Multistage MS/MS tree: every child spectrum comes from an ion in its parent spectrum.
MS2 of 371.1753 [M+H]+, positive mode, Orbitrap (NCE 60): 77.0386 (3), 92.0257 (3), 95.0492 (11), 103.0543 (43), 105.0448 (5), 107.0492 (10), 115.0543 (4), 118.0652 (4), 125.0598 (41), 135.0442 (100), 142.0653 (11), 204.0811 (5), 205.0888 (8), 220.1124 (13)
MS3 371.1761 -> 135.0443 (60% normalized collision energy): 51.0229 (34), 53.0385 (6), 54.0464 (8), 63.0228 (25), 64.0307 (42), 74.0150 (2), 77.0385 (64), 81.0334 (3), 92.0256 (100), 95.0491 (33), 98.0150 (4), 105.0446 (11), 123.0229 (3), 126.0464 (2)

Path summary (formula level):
C24H23N2O2+ -(C16H16N2)-> C8H7O2+
{"formula": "C24H22N2O2", "class": "Organoheterocyclic compounds > Indoles and derivatives", "smiles": "COc1cccc(C(=O)NCC(c2ccccc2)c2c[nH]c3ccccc23)c1", "name": "N-[2-(1H-indol-3-yl)-2-phenylethyl]-3-methoxybenzamide"}
